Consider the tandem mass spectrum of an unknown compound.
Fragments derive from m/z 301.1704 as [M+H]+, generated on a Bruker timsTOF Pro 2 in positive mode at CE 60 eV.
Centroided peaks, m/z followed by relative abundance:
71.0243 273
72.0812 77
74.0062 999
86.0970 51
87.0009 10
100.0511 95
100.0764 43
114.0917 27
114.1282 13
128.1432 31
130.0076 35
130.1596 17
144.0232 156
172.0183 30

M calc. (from [M+H]+): 301.1704 - 1.0073 = 300.1631 Da
Against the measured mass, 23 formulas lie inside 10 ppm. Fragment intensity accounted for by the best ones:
C10H25FN4O3S -0.1 ppm, 80%
C13H24N4O2S +3.8 ppm, 98%
C8H22F2N8S -8.3 ppm, 86%
The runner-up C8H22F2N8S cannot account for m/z 100.0764, which C13H24N4O2S explains as C5H10NO+.
Preferred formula C13H24N4O2S -- +3.8 ppm, RDBE 4, strongest fragment support.
Given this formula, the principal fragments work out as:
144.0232 C4H6N3OS+, loss of C9H19NO
130.0076 C3H4N3OS+, loss of C10H21NO
128.1432 C8H18N+, loss of C5H7N3O2S
100.0764 C5H10NO+, loss of C8H15N3OS
100.0511 C3H6N3O+, loss of C10H19NOS
86.0970 C5H12N+, loss of C8H13N3O2S
72.0812 C4H10N+, loss of C9H15N3O2S
Give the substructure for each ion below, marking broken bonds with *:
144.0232 *CSc1n[nH]c(=O)n1C
130.0076 *Sc1n[nH]c(=O)n1C
128.1432 *N(CC(C)C)CC(C)C
100.0511 *c1n[nH]c(=O)n1C
We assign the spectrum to 2-[(4-methyl-5-oxo-4,5-dihydro-1H-1,2,4-triazol-3-yl)sulfanyl]-N,N-bis(2-methylpropyl)acetamide, formula C13H24N4O2S, SMILES CC(C)CN(CC(C)C)C(=O)CSc1n[nH]c(=O)n1C.
